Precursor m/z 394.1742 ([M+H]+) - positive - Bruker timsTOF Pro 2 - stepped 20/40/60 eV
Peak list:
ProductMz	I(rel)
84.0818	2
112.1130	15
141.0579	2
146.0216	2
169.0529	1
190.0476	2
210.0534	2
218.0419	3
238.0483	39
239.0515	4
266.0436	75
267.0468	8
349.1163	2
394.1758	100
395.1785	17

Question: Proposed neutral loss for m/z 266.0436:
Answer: C7H16N2
Question: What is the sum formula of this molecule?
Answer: C20H22F3N3O2
Question: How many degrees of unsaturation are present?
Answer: 10
Question: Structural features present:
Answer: amide; tertiary amine; benzene ring; pyridine; piperidine; trifluoromethyl
Question: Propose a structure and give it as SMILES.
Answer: CCN1CCC(NC(=O)c2ccc(Oc3ccc(C(F)(F)F)cn3)cc2)CC1
